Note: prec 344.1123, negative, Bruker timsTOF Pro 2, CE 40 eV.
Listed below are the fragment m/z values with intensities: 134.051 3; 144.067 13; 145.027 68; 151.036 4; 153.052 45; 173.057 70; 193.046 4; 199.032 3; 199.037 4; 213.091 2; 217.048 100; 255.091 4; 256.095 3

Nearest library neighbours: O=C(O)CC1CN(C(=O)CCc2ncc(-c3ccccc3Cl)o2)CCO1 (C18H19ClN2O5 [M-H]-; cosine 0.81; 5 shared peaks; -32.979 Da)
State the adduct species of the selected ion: [M-H]-
Molecular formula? C16H18F3NO4
Formula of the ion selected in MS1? C16H17F3NO4-
Which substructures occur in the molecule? carboxylic acid, amide, benzene ring, morpholine, trifluoromethyl
Propose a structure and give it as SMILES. O=C(O)CC1CN(C(=O)CCc2ccc(C(F)(F)F)cc2)CCO1
